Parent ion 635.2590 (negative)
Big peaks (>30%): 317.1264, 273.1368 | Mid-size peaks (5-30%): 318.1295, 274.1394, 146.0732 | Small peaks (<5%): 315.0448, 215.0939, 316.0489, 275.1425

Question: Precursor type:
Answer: [2M-H]-
Question: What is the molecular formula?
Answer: C15H18N4O4
Question: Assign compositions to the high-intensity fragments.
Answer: 273.1368 C14H17N4O2-, 215.0939 C11H11N4O-, 146.0732 C8H8N3-
Question: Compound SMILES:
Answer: C(=O)(c1cc(C)nc2c1cnn2C)N1CCOCC1CC(=O)O
Question: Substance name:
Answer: 2-(4-{1,6-dimethyl-1H-pyrazolo[3,4-b]pyridine-4-carbonyl}morpholin-3-yl)acetic acid
Question: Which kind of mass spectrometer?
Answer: Bruker timsTOF Pro 2
Question: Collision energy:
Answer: stepped 20/40/60 eV
Question: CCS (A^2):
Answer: 238.7
